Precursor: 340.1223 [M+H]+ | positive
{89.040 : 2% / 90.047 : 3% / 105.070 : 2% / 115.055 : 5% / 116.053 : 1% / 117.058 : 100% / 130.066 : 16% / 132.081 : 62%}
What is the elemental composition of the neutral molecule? C19H18ClN3O. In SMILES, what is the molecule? CCN(C(=O)C1CCCc2cccnc21)c1ccc(C#N)c(Cl)c1. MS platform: Bruker timsTOF Pro 2. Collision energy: 60 eV. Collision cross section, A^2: 183.0.
